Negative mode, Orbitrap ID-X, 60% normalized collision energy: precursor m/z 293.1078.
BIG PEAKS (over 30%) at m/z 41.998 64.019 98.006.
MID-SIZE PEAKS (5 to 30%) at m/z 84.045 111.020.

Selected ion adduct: [M-H]-
Formulas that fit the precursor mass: C13H18N4O2S (+0.1 ppm), C14H24Cl2O2 (-0.9 ppm), C12H20ClFN2O3 (+1.5 ppm), C13H15F5N2 (-1.6 ppm); 15 CHNOPSFCl formulas within 5 ppm
Deduce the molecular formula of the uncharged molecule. C13H18N4O2S
Major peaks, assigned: 98.006 C4H4NS-; 84.045 C4H6NO-; 64.019 C4H2N-; 41.998 CNO-
The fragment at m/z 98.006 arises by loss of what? C9H13N3O2
Anything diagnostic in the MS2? 41.998 = cyanate
What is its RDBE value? 7
Assigned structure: CCc1onc(C)c1NC(=O)NC(C)c1ncc(C)s1
